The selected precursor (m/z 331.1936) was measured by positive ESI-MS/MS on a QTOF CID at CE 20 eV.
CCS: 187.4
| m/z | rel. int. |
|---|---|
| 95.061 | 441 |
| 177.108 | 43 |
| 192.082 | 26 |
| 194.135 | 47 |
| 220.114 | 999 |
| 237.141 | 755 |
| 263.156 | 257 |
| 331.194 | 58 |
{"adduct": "[M+H]+", "neutral_mass": "330.1856", "formula": "C18H23FN4O", "smiles": "Cc1cc(F)ccc1C1CCN(C(=O)NC(C)c2cn[nH]c2)CC1", "name": "4-(4-fluoro-2-methylphenyl)-N-[1-(1H-pyrazol-4-yl)ethyl]piperidine-1-carboxamide"}
